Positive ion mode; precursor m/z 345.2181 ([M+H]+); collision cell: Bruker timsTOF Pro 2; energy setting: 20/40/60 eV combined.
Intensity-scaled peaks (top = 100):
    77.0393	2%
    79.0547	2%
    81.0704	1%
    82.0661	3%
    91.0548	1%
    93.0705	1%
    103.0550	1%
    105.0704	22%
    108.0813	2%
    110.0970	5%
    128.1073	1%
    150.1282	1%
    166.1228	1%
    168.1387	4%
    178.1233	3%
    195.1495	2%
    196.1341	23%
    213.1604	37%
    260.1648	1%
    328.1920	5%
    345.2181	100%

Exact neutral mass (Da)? 344.2100. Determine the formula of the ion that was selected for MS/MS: C20H29N2O3+. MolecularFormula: C20H28N2O3. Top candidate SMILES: C1CN(C(=O)Cc2cccc(C)c2)CCC1CC1OCCC1C(N)=O. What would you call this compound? (2R,3R)-2-({1-[2-(3-methylphenyl)acetyl]piperidin-4-yl}methyl)oxolane-3-carboxamide.
